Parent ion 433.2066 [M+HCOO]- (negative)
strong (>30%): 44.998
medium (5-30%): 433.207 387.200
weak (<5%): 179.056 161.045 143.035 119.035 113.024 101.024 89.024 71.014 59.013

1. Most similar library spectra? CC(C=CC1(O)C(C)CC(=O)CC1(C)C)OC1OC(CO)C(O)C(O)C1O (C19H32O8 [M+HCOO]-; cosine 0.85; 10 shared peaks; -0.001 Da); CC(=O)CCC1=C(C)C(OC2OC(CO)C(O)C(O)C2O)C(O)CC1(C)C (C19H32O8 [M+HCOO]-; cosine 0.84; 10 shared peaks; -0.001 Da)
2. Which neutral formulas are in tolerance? C18H27F3N4O2 (-0.6 ppm), C12H29FN6O7 (+0.6 ppm), C21H29FN4S (-3.3 ppm), C19H32O8 (-3.4 ppm), C13H30F2N6O3S (+4.1 ppm); 32 CHNOPSFCl formulas within 5 ppm
3. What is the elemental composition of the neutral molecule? C19H32O8
4. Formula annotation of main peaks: 387.200 C19H31O8-, 89.024 C3H5O3-, 44.998 CHO2-
5. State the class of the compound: Lipids and lipid-like molecules > Prenol lipids
6. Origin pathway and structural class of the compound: Terpenoids / Apocarotenoids
7. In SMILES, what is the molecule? CC(=O)C=CC1(O)C(C)CC(OC2OC(CO)C(O)C(O)C2O)CC1(C)C
8. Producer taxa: Breynia fruticosa, Boscia salicifolia
9. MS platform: Orbitrap ID-X
10. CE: 20% (normalized)
